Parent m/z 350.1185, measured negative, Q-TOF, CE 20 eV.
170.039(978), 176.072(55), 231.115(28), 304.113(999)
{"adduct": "[M+HCOO]-", "formula": "C15H19N3O2S", "rdbe": "8", "smiles": "CC(NC(=O)NC(CO)Cc1ccccc1)c1nccs1"}
